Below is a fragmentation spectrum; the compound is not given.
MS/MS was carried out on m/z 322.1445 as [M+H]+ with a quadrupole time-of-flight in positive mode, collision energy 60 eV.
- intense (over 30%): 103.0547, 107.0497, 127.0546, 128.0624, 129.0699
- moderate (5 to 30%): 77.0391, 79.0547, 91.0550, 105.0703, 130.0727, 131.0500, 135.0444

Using [M+H]+, the arithmetic 322.1445 - 1.0073 gives 321.1372 Da for M.
10 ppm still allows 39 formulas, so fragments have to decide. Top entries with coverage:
C20H19NO3 +2.3 ppm, 98%
C15H20ClN5O +4.9 ppm, 100%
C14H20N5O2P +5.5 ppm, 100%
Coverage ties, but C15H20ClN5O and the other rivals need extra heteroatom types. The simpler C20H19NO3 is right (+2.3 ppm; RDBE 12).
With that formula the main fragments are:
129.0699 C10H9+, loss of C10H11NO3
128.0624 C10H8+, loss of C10H12NO3
127.0546 C10H7+, loss of C10H13NO3
107.0497 C7H7O+, loss of C13H13NO2
103.0547 C8H7+, loss of C12H13NO3
Substructures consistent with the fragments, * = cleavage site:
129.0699 *C1CCC(*)c2ccccc21
128.0624 *C1CCC(*)c2ccccc21
127.0546 *C1CCC(*)c2ccccc21
107.0497 *C(=O)c1ccc(*)cc1
We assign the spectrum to 4-(3-{11-azatricyclo[6.2.1.0,2,7]undeca-2,4,6-trien-11-yl}-3-oxopropyl)benzoic acid, formula C20H19NO3, SMILES O=C(O)c1ccc(CCC(=O)N2C3CCC2c2ccccc23)cc1.
